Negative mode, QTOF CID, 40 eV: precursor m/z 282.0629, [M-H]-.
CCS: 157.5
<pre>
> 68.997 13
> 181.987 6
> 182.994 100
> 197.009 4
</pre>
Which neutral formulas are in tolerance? C13H17NO2S2 (+0.4 ppm), C10H13ClF3N3O (+0.9 ppm), C8H9F4N5O2 (+3.3 ppm), C13H14FNO3S (+8.2 ppm), C5H13F4N5O2S (-8.6 ppm); 32 CHNOPSFCl formulas within 10 ppm
Formula: C10H13ClF3N3O
Exercise: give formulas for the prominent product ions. 197.009 C6H5ClF3N2-, 182.994 C5H3ClF3N2-, 181.987 C5H2ClF3N2-, 68.997 CF3-
What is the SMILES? CCCNC(=O)Cn1nc(C(F)(F)F)c(Cl)c1C
